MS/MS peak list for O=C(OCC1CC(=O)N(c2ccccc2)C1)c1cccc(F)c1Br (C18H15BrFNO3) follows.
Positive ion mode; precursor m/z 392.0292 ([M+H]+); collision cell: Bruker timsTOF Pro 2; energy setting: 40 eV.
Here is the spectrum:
strong (>30%): 106.0658 200.9349 [C7H3BrFO+]
medium (5-30%): 104.0495 [C7H6N+] 132.0449 [C8H6NO+] 146.0971 172.9399 [C6H3BrF+] 174.0917 [C11H12NO+]
weak (<5%): 77.0393 118.0662 130.0668 131.0727 [C9H9N+] 132.0815
CCS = 175.2
